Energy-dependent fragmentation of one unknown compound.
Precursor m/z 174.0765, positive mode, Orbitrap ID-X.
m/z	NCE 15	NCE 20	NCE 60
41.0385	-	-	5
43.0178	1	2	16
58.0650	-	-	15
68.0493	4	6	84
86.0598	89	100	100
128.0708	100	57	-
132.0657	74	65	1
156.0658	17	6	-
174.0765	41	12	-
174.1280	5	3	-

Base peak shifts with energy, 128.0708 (C6H10NO2+) first, then 86.0598 (C4H8NO+) at the top of the ramp.
{"adduct": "[M+H]+", "fragments": "156.0658 C7H10NO3+, 132.0657 C5H10NO3+, 128.0708 C6H10NO2+, 86.0598 C4H8NO+, 68.0493 C4H6N+, 58.0650 C3H8N+, 43.0178 C2H3O+", "formula": "C7H11NO4", "smiles": "CC(=O)N1CC(O)CC1C(=O)O"}
